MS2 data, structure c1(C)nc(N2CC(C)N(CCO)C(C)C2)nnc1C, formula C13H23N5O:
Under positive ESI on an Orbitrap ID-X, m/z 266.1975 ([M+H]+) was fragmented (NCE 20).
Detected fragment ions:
up to 5%: 207.1605, 208.1560 | 5 to 30%: 102.0913, 205.1449 | over 30%: 165.1135, 266.1977
